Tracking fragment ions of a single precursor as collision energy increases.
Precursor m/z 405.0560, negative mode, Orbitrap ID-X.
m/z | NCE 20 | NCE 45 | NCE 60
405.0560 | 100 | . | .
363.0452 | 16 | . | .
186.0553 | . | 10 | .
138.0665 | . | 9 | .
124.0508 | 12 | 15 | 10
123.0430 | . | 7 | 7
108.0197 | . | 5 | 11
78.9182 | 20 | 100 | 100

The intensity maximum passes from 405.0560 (C17H18BrN4O3-) at low energy to 78.9182 (Br-) at high energy.
ADDUCT	[M-H]-
FRAGMENTS	363.0452 C15H16BrN4O2-, 124.0508 C5H6N3O-, 108.0197 C4H2N3O-, 78.9182 Br-
FORMULA	C17H19BrN4O3
SMILES	COc1ccc(Br)c(C(=O)N2CCC(n3cc(NC(C)=O)cn3)C2)c1
